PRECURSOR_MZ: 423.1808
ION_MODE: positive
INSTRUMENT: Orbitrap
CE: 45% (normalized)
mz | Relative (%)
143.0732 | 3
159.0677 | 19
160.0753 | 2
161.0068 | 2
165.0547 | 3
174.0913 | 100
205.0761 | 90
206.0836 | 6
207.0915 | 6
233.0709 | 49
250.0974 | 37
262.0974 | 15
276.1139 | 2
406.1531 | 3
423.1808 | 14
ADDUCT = [M+H]+
CANDIDATE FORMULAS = C19H32Cl2N2O4 (-0.9 ppm), C26H22N4O2 (-1.8 ppm), C19H22N10S (-3.4 ppm), C19H35O4PS2 (+4.9 ppm); 89 CHNOPSFCl formulas within 5 ppm
FORMULA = C26H22N4O2
GROUPS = amide; methoxy; benzene ring; pyridine; indole
SMILES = COc1ccc2[nH]cc(CCNC(=O)c3cc(-c4ccccn4)nc4ccccc34)c2c1
NAME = N-[2-(5-METHOXY-1H-INDOL-3-YL)ETHYL]-2-(PYRIDIN-2-YL)QUINOLINE-4-CARBOXAMIDE
